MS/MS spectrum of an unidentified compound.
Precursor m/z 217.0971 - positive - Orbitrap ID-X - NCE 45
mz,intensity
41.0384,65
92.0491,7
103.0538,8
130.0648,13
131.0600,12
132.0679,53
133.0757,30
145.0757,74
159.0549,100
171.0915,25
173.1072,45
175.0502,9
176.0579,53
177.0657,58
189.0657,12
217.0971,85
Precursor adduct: [M+H]+. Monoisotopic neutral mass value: 216.0899. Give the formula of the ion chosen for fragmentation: C12H13N2O2+. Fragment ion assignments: 177.0657 C9H9N2O2+; 176.0579 C9H8N2O2+; 173.1072 C11H13N2+; 159.0549 C9H7N2O+; 145.0757 C9H9N2+; 133.0757 C8H9N2+; 132.0679 C8H8N2+; 41.0384 C3H5+. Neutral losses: CO2 (carbon dioxide) to 173.1072. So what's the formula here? C12H12N2O2. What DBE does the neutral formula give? 8. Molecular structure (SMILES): n1(C2CC2)c(C)nc2cc(C(=O)O)ccc21.
